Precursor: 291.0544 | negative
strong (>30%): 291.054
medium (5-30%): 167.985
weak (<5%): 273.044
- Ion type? [M-H]-
- Neutral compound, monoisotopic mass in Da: 292.0615
- Which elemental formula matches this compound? C14H13ClN2O3
- Report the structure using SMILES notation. CCc1cc(C(=O)Nc2ccc(Cl)cc2O)cc(=O)[nH]1
- Instrument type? Orbitrap ID-X
- Energy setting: NCE 20%
